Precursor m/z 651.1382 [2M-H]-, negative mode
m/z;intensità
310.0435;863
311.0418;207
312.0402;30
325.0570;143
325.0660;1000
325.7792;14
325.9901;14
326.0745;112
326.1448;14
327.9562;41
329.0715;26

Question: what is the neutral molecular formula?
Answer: C17H14N2O3S
Question: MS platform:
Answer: Bruker timsTOF Pro 2
Question: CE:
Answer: 20/40/60 eV combined
Question: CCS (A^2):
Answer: 257.1
